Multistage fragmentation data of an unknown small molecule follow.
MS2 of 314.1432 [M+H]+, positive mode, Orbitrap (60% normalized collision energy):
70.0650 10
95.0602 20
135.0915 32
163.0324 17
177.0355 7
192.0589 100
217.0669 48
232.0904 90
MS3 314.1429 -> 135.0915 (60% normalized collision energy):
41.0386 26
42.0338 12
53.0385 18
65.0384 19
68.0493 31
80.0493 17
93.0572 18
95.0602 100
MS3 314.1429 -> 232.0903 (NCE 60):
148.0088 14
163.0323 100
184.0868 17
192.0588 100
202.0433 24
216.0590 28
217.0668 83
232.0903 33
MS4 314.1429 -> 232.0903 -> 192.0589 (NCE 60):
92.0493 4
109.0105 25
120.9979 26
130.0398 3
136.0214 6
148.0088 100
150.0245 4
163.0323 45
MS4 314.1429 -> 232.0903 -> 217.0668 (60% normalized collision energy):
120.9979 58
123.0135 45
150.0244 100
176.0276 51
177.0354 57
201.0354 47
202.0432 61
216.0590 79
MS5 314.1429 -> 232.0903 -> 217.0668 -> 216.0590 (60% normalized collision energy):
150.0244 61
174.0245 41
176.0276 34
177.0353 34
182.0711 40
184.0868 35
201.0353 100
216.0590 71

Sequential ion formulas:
C16H20N5S+ -(C8H9N3S)-> C8H11N2+
C16H20N5S+ -(C4H6N2)-> C12H14N3S+ -(C3H4)-> C9H10N3S+
C16H20N5S+ -(C4H6N2)-> C12H14N3S+ -(CH3)-> C11H11N3S+ -(H)-> C11H10N3S+
FORMULA: C16H19N5S
SMILES: CCc1cc2c(N3CC(Cn4cc(C)cn4)C3)ncnc2s1
